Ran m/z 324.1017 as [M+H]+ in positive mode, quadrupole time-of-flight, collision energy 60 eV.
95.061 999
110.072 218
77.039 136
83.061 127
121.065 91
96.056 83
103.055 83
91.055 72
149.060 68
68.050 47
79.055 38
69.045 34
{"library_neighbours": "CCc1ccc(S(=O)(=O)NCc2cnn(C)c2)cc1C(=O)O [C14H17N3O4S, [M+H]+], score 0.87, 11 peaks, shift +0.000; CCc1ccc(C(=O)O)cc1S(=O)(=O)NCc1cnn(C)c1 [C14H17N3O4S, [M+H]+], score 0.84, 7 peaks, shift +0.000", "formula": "C14H17N3O4S", "fragments": "121.065 C8H9O+; 110.072 C5H8N3+; 95.061 C5H7N2+; 83.061 C4H7N2+; 77.039 C6H5+", "groups": "carboxylic acid, sulfonamide, benzene ring, pyrazole", "smiles": "Cc1cc(C(=O)O)cc(S(=O)(=O)NCc2cnn(C)c2)c1C"}
